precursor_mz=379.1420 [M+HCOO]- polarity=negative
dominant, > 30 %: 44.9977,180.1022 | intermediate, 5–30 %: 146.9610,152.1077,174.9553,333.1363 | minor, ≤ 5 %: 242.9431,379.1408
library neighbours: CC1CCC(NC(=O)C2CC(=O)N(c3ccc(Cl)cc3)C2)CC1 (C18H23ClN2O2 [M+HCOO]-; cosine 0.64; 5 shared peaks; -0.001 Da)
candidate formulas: C14H21F3N4S (-0.3 ppm), C18H23ClN2O2 (-3.0 ppm), C13H25F3O4S (+3.7 ppm); 28 CHNOPSFCl formulas within 5 ppm
formula: C18H23ClN2O2
rdbe: 8
smiles: Cc1ccc(N2CC(C(=O)NC3CCCCC3)CC2=O)cc1Cl
instrument: Orbitrap ID-X
collision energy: stepped or merged NCE 15/20/60
